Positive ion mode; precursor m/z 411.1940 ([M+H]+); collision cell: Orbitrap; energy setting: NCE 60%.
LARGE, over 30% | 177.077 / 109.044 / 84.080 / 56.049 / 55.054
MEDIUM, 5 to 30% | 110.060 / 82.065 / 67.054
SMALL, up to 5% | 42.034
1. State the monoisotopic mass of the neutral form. 410.1867
2. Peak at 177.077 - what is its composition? C8H9N4O+
3. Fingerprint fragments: 109.044 = fluorobenzyl, 84.080 = tetrahydropyridinium (piperidine type)
4. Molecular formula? C21H23FN6O2
5. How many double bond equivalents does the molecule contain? 13
6. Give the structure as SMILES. Cn1cc(-c2cnc(OC3CCN(C(=O)NCc4ccc(F)cc4)CC3)nc2)cn1
